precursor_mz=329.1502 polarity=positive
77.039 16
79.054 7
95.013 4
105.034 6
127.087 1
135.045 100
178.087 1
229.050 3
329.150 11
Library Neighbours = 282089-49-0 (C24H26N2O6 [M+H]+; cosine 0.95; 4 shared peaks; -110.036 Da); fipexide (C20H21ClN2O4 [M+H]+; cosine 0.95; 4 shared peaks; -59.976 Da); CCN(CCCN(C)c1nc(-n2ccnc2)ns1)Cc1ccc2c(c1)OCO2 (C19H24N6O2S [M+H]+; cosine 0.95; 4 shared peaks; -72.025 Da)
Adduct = [M+H]+
Formula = C18H20N2O4
Smiles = O=C(c1ccoc1)N1CCC(NCc2cccc3c2OCO3)CC1
Instrument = Bruker timsTOF Pro 2
Collision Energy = 20/40/60 eV combined
Ccs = 174.5
